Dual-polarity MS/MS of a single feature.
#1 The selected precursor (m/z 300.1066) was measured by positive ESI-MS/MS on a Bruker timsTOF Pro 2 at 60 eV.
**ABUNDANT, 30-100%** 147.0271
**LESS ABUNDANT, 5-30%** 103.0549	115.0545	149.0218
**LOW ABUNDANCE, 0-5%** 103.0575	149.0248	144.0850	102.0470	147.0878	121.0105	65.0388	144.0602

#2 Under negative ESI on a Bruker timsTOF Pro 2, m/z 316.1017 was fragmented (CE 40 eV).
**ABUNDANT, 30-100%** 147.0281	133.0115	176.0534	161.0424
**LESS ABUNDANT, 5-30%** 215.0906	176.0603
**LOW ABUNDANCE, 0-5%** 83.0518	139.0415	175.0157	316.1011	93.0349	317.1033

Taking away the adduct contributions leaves 317.1099 from 300.1066 as [M+H-H2O]+; 317.1090 from 316.1017 as [M-H]-.
What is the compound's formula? C17H19NO3S
Annotated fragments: from the [M+H-H2O]+ precursor, 147.0271 C9H7S+
Predicted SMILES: CN(Cc1csc2ccccc12)C(=O)C1CCC(C(=O)O)C1
